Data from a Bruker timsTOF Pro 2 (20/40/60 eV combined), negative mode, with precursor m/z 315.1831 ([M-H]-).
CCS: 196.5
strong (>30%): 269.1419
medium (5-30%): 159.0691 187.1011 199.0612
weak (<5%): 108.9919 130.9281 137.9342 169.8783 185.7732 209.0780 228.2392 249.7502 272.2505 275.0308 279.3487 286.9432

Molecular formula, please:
C17H24N4O2
SMILES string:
c1cn2nc(C3CCC3)cc2c(NCC2(O)CC(OCC)C2)n1
